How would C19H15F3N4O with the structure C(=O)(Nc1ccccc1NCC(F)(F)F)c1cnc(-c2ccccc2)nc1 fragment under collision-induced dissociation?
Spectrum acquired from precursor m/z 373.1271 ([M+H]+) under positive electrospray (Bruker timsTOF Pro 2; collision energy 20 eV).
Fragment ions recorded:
strong, >30%: 183.056; 373.128
medium, 5-30%: 201.064; 270.085
weak, <5%: 173.071
CCS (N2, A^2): 188.4
